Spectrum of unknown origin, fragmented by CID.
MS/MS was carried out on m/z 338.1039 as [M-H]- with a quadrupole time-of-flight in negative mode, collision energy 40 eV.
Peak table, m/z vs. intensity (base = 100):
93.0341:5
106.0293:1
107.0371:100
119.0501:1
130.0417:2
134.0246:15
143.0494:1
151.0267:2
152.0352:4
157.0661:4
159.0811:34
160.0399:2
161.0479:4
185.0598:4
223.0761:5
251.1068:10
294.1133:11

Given [M-H]-, one obtains M = 338.1039 + 1.0073 = 339.1112 Da.
Formula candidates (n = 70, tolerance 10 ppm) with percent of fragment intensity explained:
C12H17N7O3S -0.5 ppm, 100%
C19H17NO5 +1.5 ppm, 100%
C14H18ClN5O3 +4.0 ppm, 100%
Fragment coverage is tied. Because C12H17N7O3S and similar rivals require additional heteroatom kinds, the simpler C19H17NO5 is chosen (+1.5 ppm; RDBE 12).
Main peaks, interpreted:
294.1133 C18H16NO3-, loss of carbon dioxide (CO2)
185.0598 C12H9O2-, loss of C7H7NO3
161.0479 C9H7NO2-, loss of C10H9O3
159.0811 C11H11O-, loss of C8H5NO4
157.0661 C11H9O-, loss of C8H7NO4
152.0352 C7H6NO3-, loss of C12H10O2
134.0246 C7H4NO2-, loss of C12H12O3
93.0341 C6H5O-, loss of C13H11NO4
Product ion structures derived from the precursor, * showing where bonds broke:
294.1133 *c1cc(NC(=O)C2CC23CCOc2ccccc23)ccc1O
185.0598 *C(=O)C1CC12CCOc1ccccc12
159.0811 *C1CC12CCOc1ccccc12
157.0661 *C1CC12CCOc1ccccc12
Candidate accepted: O=C(O)c1cc(NC(=O)C2CC23CCOc2ccccc23)ccc1O, C19H17NO5.
